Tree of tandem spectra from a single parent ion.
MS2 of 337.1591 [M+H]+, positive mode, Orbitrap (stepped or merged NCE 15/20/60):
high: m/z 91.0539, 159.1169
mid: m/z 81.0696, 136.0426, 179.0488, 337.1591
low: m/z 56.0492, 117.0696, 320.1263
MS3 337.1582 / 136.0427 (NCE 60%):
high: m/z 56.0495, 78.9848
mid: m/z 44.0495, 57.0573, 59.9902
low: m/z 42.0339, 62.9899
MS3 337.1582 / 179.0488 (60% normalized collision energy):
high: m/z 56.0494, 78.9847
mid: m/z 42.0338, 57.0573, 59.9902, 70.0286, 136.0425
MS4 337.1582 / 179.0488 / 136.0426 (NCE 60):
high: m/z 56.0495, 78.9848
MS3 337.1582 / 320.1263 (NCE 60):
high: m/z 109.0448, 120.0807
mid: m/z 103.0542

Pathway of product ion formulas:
C17H25N2O3S+, minus C13H15NO gives C4H10NO2S+
C17H25N2O3S+, minus C12H14 gives C5H11N2O3S+, minus CHNO gives C4H10NO2S+
Q: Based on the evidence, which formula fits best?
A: C17H24N2O3S
Q: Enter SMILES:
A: O=C(NC(c1ccccc1)C1CCCC1)N1CCS(=O)(=O)CC1
